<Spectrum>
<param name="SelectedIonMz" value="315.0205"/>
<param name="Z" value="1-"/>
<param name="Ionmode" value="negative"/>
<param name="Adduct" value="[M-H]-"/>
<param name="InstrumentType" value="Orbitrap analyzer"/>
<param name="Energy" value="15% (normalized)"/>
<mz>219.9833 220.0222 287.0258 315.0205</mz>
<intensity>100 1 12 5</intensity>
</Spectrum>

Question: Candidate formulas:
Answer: C14H9F4O2P (+0.5 ppm), C16H7F3N2S (-1.4 ppm), C12H13ClN2O4S (-2.1 ppm); 47 CHNOPSFCl formulas within 5 ppm
Question: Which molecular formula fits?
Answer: C12H13ClN2O4S
Question: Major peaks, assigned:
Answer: 287.0258 C11H12ClN2O3S-, 219.9833 C7H7ClNO3S-
Question: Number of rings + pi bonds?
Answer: 7
Question: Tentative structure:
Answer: COc1ccc(S(=O)(=O)NCCc2cnoc2)cc1Cl
Question: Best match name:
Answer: 3-chloro-4-methoxy-N-[2-(1,2-oxazol-4-yl)ethyl]benzene-1-sulfonamide
